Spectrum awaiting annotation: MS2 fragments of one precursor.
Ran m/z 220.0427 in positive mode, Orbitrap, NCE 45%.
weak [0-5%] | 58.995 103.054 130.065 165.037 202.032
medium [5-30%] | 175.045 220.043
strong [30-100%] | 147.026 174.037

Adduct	[M+H]+
Formula	C11H9NO2S
Smiles	O=C(O)Cc1scnc1-c1ccccc1
